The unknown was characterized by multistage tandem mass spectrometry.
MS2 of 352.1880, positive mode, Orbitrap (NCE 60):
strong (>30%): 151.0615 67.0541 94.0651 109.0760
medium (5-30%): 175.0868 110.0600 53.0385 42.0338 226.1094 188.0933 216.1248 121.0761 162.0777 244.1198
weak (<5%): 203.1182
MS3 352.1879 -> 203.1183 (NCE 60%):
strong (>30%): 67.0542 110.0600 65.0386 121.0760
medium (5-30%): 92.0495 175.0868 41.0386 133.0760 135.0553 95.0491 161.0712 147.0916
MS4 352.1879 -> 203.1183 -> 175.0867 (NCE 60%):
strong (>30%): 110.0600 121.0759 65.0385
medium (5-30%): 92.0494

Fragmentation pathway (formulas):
C18H22N7O+ -(C6H7N5)-> C12H15N2O+ -(C2H4)-> C10H11N2O+
1. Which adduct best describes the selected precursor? [M+H]+
2. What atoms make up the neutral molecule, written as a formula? C18H21N7O
3. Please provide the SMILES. Cc1ccc(NC(=O)C2CCCN(c3ncnc4c3cnn4C)C2)nc1
